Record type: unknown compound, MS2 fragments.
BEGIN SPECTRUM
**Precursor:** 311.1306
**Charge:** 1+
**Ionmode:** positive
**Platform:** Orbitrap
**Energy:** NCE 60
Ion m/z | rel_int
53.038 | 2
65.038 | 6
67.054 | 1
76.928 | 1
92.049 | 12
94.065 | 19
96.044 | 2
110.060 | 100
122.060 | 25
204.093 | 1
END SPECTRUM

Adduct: [M+H]+
Formula: C17H15FN4O
Groups: methoxy, benzene ring, pyridine, pyrimidine, aryl fluoride
Smiles: COc1ncccc1CNc1ncnc(-c2ccccc2)c1F
